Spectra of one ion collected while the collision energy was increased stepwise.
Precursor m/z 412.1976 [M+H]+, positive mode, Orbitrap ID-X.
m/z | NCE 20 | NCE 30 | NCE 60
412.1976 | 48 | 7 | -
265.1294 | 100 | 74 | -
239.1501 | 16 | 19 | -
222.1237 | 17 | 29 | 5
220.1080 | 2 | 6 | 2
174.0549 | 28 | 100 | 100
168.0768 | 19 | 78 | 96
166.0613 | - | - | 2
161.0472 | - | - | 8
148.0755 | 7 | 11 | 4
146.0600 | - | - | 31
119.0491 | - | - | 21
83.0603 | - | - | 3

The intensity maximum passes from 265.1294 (C12H17N4O3+) at low energy to 174.0549 (C10H8NO2+) at high energy.
fragments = 265.1294 C12H17N4O3+, 239.1501 C11H19N4O2+, 222.1237 C11H16N3O2+, 174.0549 C10H8NO2+, 168.0768 C7H10N3O2+, 148.0755 C9H10NO+, 146.0600 C9H8NO+
formula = C21H25N5O4
smiles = COc1ccc2cc(C(=O)NC3CCN(c4cn(C)c(=O)n(C)c4=O)CC3)[nH]c2c1
